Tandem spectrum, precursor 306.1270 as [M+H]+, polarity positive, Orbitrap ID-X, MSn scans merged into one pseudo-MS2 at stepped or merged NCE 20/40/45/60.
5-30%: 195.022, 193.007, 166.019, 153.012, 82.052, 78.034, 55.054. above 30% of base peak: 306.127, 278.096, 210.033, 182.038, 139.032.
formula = C15H19N3O2S
fragments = 278.096 C13H16N3O2S+; 210.033 C8H8N3O2S+; 195.022 C8H7N2O2S+; 182.038 C7H8N3OS+; 166.019 C7H6N2OS+; 139.032 C6H7N2S+; 78.034 C5H4N+; 55.054 C4H7+
neutral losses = C2H4 (ethylene) to 278.096
smiles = CCC1(CNC(=O)c2cnc3c(c2)NC(=O)CS3)CCC1
